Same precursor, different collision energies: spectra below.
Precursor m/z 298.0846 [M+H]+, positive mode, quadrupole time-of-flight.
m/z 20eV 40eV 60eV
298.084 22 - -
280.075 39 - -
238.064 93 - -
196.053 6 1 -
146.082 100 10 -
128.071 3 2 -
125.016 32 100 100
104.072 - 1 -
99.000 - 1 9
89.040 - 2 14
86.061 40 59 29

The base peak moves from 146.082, C6H12NO3+, at the lowest energy to 125.016, C7H6Cl+, at the highest.
Question: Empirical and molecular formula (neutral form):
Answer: C14H16ClNO4
Question: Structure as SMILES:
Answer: O=C(O)CC1COCCN1C(=O)Cc1ccc(Cl)cc1
